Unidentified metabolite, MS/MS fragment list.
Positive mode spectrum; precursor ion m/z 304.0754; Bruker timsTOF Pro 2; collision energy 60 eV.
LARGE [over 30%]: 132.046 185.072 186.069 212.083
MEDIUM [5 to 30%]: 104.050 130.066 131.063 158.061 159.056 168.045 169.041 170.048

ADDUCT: [M+H]+
FORMULA: C14H13N3O3S
SMILES: O=S1(=O)CCC(Nc2ncnc3c2oc2ccccc23)C1
